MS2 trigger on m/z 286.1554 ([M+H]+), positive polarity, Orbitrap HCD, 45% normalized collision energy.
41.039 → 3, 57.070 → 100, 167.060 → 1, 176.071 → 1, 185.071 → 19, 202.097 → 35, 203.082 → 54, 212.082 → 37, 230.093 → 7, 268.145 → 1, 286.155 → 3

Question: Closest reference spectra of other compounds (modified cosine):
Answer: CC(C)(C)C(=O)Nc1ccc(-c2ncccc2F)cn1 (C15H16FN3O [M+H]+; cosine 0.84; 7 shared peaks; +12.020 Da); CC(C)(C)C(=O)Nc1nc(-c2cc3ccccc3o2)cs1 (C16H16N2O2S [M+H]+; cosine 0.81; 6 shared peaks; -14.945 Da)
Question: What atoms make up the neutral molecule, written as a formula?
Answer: C16H19N3O2
Question: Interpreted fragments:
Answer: 230.093 C12H12N3O2+, 212.082 C12H10N3O+, 202.097 C11H12N3O+, 185.071 C11H9N2O+, 57.070 C4H9+
Question: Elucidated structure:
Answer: CC(C)(C)C(=O)Nc1ccc(-c2cc(CO)ccn2)cn1
